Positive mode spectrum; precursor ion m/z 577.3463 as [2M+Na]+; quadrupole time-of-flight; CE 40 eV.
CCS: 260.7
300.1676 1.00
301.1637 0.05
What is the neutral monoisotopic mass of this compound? 277.1790
Composition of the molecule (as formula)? C15H23N3O2
